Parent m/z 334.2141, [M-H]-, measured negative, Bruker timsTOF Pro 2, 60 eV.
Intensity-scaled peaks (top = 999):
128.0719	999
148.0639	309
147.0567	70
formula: C18H29N3O3
smiles: Cc1nn(CC(C)C)c(C)c1CCC(=O)N1CCCCC1C(=O)O
